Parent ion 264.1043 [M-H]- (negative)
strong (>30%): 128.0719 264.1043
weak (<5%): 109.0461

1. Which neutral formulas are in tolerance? C14H16FNO3 (+0.6 ppm), C11H17F2NO4 (-3.7 ppm), C9H16F5NO2 (+5.5 ppm); 17 CHNOPSFCl formulas within 10 ppm
2. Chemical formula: C14H16FNO3
3. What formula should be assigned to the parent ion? C14H15FNO3-
4. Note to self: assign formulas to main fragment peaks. 128.0719 C6H10NO2-
5. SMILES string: O=C(Cc1ccccc1F)NC1CCC(C(=O)O)C1
6. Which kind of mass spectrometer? Bruker timsTOF Pro 2
7. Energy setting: 20 eV
8. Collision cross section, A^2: 162.0
